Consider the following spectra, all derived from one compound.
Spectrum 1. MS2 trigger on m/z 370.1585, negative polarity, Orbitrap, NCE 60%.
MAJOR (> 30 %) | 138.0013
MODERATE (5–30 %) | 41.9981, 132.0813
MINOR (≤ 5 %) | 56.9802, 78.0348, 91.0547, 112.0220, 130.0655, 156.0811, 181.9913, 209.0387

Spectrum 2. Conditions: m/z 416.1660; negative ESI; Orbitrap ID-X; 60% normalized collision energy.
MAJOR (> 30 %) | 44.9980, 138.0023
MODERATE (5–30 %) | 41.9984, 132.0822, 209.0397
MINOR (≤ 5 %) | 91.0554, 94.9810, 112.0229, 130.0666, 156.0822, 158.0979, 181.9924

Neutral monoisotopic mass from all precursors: 371.1658 from 370.1585 as [M-H]-, 371.1678 from 416.1660 as [M+HCOO]-.
- Molecular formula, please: C20H25N3O2S
- Identify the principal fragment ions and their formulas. from the [M+HCOO]- precursor, 138.0023 C6H4NOS-; 132.0822 C9H10N-; 112.0229 C5H6NS-; 91.0554 C7H7-; 41.9984 CNO-
- Proposed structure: CCNC(=O)c1cc(NC(=O)N2CCCC2c2cccc(C)c2)c(C)s1
